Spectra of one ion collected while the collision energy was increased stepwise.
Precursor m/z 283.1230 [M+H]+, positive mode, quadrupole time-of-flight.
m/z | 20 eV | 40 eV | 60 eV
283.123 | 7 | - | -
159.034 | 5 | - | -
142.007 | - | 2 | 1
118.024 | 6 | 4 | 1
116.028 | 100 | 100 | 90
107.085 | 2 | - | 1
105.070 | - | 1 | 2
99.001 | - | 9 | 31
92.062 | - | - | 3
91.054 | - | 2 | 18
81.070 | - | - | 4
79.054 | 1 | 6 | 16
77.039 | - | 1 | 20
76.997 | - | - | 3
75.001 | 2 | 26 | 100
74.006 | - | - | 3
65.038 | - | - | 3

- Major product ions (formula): 116.028 C3H6N3S+; 99.001 C3H3N2S+; 91.054 C7H7+; 79.054 C6H7+; 77.039 C6H5+
- Elemental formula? C12H18N4O2S
- Structure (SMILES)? Cc1nnc(NC(=O)NC2CC3CC(CO)CC32)s1
